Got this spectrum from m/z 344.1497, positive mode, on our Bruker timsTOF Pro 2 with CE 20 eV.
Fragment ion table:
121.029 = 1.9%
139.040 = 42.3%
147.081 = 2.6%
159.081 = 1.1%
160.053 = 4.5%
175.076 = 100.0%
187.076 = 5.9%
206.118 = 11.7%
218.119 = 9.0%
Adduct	[M+H]+
Formula	C19H21NO5
Name	5-({1-[2-(3-methoxyphenyl)cyclopropyl]-N-methylformamido}methyl)-2-methylfuran-3-carboxylic acid
Smiles	COc1cccc(C2CC2C(=O)N(C)Cc2cc(C(=O)O)c(C)o2)c1
